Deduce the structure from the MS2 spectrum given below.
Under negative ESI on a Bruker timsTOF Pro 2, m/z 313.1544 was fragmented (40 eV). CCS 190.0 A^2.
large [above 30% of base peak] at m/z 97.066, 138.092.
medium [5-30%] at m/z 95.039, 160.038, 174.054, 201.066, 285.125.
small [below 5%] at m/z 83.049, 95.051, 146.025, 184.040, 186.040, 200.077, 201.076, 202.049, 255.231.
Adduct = [M-H]-
Formula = C18H22N2O3
Smiles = Cc1nc(CC(C)C)oc1C(=O)Nc1ccc2c(c1)CCCO2
